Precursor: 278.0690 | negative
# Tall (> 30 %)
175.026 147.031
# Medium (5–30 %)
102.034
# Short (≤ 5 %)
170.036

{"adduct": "[M-H]-", "formula": "C14H9N5O2", "precursor_ion": "C14H8N5O2-", "fragments": "175.026 C7H3N4O2-, 147.031 C6H3N4O-, 102.034 C7H4N-", "smiles": "c1(-c2ccoc2)nnc(NC(=O)c2ccc(C#N)cc2)[nH]1", "name": "4-cyano-N-[5-(furan-3-yl)-4H-1,2,4-triazol-3-yl]benzamide", "instrument": "Bruker timsTOF Pro 2", "collision_energy": "40 eV", "ccs": "162.3"}
